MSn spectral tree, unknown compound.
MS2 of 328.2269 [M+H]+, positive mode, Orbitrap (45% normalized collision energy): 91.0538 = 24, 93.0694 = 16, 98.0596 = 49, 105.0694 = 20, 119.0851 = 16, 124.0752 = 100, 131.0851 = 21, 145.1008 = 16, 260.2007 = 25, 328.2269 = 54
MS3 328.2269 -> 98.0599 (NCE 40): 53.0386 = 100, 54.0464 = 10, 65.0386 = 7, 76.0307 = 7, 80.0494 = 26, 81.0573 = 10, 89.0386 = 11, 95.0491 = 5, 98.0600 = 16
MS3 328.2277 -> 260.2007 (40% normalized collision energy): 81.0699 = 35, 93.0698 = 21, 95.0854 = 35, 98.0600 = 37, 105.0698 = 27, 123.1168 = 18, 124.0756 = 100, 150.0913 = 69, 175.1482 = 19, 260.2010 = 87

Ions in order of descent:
C21H30NO2+ -(C16H22O)-> C5H8NO+
C21H30NO2+ -(C4H4O)-> C17H26NO+
Chemical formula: C21H29NO2. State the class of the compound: Estrane steroids. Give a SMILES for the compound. C#CC1(O)CCC2C3CCC4=CC(=NO)CCC4C3CCC21CC. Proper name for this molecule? Norelgestromin.
